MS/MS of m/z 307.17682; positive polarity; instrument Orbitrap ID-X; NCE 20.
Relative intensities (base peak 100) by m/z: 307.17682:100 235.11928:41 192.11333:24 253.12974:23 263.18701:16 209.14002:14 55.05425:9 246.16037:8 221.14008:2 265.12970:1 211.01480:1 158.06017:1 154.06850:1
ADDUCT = [M+H]+
NEUTRAL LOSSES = CO2 (carbon dioxide) to 263.18701
FORMULA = C15H22N4O3
SMILES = Cc1cc(=O)[nH]c(N2CCCC(NC(=O)OCC3CC3)C2)n1
